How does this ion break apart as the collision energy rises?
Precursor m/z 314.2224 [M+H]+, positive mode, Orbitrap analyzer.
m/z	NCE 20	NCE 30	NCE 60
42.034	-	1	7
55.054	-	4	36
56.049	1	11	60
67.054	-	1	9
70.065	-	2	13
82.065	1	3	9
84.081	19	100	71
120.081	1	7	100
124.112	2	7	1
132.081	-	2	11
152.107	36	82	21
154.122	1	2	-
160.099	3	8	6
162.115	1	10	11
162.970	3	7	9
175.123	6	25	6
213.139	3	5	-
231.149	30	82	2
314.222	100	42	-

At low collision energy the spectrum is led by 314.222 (C19H28N3O+); at high energy, 120.081 (C8H10N+) takes over.
1. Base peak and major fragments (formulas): 231.149 C14H19N2O+; 175.123 C11H15N2+; 162.115 C10H14N2+; 152.107 C9H14NO+; 132.081 C9H10N+; 120.081 C8H10N+; 84.081 C5H10N+; 70.065 C4H8N+
2. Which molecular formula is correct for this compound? C19H27N3O
3. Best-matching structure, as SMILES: C(#CCN1CCN(c2ccccc2)CC1)COC1CCNCC1
4. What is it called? 1-phenyl-4-[4-(piperidin-4-yloxy)but-2-yn-1-yl]piperazine
